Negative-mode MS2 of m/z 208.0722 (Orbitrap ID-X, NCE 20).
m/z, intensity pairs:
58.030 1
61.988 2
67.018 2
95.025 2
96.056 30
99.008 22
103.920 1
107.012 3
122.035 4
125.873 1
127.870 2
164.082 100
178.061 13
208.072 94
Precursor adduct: [M-H]-. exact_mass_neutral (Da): 209.0800. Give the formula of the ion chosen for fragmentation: C9H10N3O3-. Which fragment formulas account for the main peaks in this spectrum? 164.082 C8H10N3O-; 99.008 C4H3O3-; 96.056 C4H6N3-. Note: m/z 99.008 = C4H3O3-. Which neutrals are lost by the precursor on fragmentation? CO2 (carbon dioxide) to 164.082. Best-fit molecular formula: C9H11N3O3. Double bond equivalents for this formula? 6. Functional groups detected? carboxylic acid, lactam, pyrazole. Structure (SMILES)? Cn1cc(N2CC(C(=O)O)CC2=O)cn1.
